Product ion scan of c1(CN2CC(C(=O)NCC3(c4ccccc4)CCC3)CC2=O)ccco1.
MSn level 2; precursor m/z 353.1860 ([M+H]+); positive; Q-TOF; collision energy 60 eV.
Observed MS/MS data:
65.039 = 3 <C5H5+>
81.034 = 86 <C5H5O+>
91.055 = 100 <C7H7+>
112.040 = 5 <C5H6NO2+>
117.070 = 3 <C9H9+>
CCS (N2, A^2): 184.7
